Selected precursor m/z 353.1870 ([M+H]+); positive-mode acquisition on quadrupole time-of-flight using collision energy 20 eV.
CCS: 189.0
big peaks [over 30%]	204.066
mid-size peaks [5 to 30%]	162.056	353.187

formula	C21H24N2O3
precursor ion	C21H25N2O3+
rdbe	11
smiles	CC(C)c1ccc(N(C)C(=O)CCN2C(=O)COc3ccccc32)cc1
